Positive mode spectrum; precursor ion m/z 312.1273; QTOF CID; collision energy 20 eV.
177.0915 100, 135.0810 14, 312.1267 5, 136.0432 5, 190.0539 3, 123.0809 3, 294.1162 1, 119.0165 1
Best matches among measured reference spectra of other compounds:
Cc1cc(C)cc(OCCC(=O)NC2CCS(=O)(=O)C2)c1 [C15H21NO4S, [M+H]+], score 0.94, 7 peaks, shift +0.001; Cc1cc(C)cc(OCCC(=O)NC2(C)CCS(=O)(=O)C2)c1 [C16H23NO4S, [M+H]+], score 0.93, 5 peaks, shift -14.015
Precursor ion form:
[M+H]+
Elemental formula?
C15H21NO4S
Assign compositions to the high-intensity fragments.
177.0915 C11H13O2+; 136.0432 C4H10NO2S+; 135.0810 C9H11O+
Common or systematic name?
3-(3,4-dimethylphenoxy)-N-(1,1-dioxo-1lambda6-thiolan-3-yl)propanamide
Structure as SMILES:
Cc1ccc(OCCC(=O)NC2CCS(=O)(=O)C2)cc1C
